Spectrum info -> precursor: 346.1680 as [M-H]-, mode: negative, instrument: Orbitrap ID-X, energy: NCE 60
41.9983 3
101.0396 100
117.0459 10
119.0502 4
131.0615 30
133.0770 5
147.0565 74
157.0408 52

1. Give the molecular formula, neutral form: C20H21N5O
2. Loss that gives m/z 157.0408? C11H15N3
3. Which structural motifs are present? amide; benzene ring; pyridine; pyrrolidine; pyrazole
4. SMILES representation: O=C(Cc1[nH]nc2ccccc12)N1Cc2ncccc2N2CCCC2C1
